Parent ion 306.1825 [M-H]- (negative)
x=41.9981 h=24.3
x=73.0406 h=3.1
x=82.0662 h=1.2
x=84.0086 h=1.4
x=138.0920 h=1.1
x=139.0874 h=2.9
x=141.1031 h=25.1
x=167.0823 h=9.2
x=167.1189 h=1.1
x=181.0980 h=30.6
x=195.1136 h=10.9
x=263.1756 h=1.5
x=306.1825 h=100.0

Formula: C16H25N3O3
Fragments: 195.1136 C10H15N2O2-; 181.0980 C9H13N2O2-; 167.0823 C8H11N2O2-; 141.1031 C7H13N2O-; 41.9981 CNO-
Class: Organic acids and derivatives > Carboxylic acids and derivatives > Amino acids, peptides, and analogues
Smiles: CC1CCCCC12NC(=O)N(CC(=O)NC1CCCC1)C2=O
Instrument: Orbitrap ID-X, MSn scans merged into one pseudo-MS2
Collision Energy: NCE 20/40/60 merged
